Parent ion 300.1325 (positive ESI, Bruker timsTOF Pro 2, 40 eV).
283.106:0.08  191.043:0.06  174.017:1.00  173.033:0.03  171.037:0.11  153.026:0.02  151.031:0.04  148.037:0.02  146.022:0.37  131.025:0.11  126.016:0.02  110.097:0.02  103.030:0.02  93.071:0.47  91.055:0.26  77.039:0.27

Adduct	[M+H]+
Neutral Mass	299.1245
Formula	C14H16F3N3O
Groups	amide, primary amine, pyridine, pyrrolidine, trifluoromethyl
Smiles	NCC12CCC(CC1)N2C(=O)c1cnccc1C(F)(F)F
